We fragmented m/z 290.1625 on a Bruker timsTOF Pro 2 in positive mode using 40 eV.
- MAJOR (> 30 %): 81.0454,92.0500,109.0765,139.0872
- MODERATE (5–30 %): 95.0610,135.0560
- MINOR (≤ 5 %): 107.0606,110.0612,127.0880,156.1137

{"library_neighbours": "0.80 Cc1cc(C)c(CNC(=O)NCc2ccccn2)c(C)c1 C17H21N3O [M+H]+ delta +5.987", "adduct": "[M+H]+", "neutral_mass": "289.1539", "formula": "C14H19N5O2", "smiles": "COCCn1cc(CNC(=O)NCc2ccccn2)cn1", "name": "3-{[1-(2-methoxyethyl)-1H-pyrazol-4-yl]methyl}-1-[(pyridin-2-yl)methyl]urea"}
